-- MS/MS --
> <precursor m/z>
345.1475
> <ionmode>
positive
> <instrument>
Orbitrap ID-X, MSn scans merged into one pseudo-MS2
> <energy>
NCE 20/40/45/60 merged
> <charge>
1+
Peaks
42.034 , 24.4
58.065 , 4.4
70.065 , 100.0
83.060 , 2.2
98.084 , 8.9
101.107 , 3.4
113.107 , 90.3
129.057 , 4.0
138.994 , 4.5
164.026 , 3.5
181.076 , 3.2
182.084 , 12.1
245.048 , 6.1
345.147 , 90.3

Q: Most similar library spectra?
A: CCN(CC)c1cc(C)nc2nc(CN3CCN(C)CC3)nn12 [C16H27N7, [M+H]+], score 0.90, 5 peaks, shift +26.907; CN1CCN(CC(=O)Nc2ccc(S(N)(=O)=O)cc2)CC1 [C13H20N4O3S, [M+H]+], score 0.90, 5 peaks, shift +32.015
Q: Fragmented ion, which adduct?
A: [M+H]+
Q: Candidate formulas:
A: C18H21ClN4O (-0.5 ppm), C18H20F4O2 (+0.8 ppm), C17H25ClO5 (+3.4 ppm); 34 CHNOPSFCl formulas within 5 ppm
Q: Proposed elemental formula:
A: C18H21ClN4O
Q: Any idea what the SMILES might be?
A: C(C(C#N)Cc1cc(-c2ccccc2Cl)on1)N1CCN(C)CC1
